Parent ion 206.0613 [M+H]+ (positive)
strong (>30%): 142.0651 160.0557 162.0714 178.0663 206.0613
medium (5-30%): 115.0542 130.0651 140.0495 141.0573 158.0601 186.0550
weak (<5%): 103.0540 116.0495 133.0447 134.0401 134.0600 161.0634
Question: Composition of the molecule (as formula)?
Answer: C11H8FNO2
Question: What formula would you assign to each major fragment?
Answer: 186.0550 C11H8NO2+, 178.0663 C10H9FNO+, 162.0714 C10H9FN+, 160.0557 C10H7FN+, 142.0651 C10H8N+
Question: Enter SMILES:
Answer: Fc1cc(C)cc2cc(C(=O)O)cnc12
Question: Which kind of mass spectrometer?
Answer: Orbitrap ID-X
Question: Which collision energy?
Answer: NCE 45
